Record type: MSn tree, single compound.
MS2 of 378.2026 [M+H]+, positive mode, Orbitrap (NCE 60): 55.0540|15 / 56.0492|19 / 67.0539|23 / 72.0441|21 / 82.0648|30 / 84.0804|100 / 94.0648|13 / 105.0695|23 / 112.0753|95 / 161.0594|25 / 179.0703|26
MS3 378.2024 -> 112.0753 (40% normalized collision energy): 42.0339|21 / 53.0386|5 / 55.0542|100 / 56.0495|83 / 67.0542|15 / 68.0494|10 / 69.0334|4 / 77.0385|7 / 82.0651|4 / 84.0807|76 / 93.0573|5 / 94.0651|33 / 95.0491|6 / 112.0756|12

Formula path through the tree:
C19H28N3O5+ -(C13H18N2O4)-> C6H10NO+
formula	C19H27N3O5
smiles	COc1cc(C(=O)O)ccc1CCNC(=O)C1CCN(C(=O)N(C)C)CC1
